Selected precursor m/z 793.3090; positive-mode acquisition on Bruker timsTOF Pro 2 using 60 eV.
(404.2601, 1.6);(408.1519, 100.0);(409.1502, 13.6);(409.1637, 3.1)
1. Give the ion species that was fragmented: [2M+Na]+
2. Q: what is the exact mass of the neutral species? 385.1602
3. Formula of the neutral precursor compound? C21H21F2N3O2
4. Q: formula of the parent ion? C42H42F4N6NaO4+
